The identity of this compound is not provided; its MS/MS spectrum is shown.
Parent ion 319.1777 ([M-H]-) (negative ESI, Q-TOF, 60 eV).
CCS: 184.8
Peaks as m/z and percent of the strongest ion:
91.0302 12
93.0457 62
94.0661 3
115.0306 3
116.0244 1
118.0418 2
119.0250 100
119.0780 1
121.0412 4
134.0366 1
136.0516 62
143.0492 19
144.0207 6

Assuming [M-H]-, what neutral mass results? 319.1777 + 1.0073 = 320.1850 Da.
18 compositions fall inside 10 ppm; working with C16H24N4O3 (+0.4 ppm; RDBE 7).
Peak-by-peak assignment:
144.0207 C7H2N3O-, loss of C9H21NO2
136.0516 C6H6N3O-, loss of C10H17NO2
119.0250 C6H3N2O-, loss of C10H20N2O2
93.0457 C5H5N2-, loss of C11H18N2O3
91.0302 C5H3N2-, loss of C11H20N2O3
Final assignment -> N-(6-carbamoylpyridin-3-yl)-4-propoxyazepane-1-carboxamide, C16H24N4O3, CCCOC1CCCN(C(=O)Nc2ccc(C(N)=O)nc2)CC1
